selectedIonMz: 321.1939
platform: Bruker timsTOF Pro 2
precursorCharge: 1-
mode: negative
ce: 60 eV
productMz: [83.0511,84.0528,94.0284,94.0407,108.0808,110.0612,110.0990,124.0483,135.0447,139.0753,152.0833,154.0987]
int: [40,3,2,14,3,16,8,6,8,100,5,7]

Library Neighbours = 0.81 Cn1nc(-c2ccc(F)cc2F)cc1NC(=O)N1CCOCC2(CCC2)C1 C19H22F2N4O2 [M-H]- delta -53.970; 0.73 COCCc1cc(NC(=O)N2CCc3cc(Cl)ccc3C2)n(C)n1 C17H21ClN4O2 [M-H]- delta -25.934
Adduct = [M-H]-
Formula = C16H26N4O3
Smiles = O=C(Nc1cc(CCOC)nn1C)N1CCOCC2(CCC2)C1
